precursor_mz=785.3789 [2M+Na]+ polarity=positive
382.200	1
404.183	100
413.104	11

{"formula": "C23H27NO4", "fragments": "404.183 C23H27NNaO4+", "instrument": "Bruker timsTOF Pro 2", "collision_energy": "40 eV", "ccs": "277.5"}
